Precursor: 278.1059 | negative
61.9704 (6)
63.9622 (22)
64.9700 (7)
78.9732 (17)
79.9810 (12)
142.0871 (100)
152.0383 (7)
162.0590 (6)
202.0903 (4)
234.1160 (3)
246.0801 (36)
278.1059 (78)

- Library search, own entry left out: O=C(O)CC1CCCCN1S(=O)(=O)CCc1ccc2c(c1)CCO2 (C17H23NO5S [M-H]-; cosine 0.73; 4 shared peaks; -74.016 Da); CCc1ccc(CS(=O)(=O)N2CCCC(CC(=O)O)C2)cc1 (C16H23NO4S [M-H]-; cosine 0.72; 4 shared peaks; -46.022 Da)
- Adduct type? [M-H]-
- Formula: C11H21NO5S
- Calculated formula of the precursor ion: C11H20NO5S-
- Fragment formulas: 246.0801 C10H16NO4S-, 142.0871 C7H12NO2-, 79.9810 H2NO2S-, 78.9732 HNO2S-, 63.9622 O2S-
- Output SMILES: COCC(C)S(=O)(=O)NC1CCC(C(=O)O)CC1
- Instrument: Orbitrap ID-X, MSn scans merged into one pseudo-MS2
- CE: stepped or merged NCE 20/30/40/45/60
